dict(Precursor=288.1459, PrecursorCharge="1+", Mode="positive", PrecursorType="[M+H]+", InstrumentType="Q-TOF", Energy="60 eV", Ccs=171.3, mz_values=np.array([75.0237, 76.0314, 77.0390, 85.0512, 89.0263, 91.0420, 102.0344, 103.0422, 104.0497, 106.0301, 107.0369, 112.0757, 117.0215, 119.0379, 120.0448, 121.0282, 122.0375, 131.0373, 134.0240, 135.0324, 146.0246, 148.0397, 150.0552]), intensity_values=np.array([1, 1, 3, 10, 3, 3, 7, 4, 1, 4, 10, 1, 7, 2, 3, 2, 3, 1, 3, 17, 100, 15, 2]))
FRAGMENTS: 148.0397 C8H6NO2+; 146.0246 C8H4NO2+; 107.0369 C4H3N4+; 106.0301 C6H4NO+; 103.0422 C7H5N+; 102.0344 C7H4N+; 85.0512 C2H5N4+
FORMULA: C14H17N5O2
RDBE: 9
GROUPS: methoxy; nitrile; benzene ring
SMILES: CCCCn1nnnc1COc1ccc(C#N)cc1OC
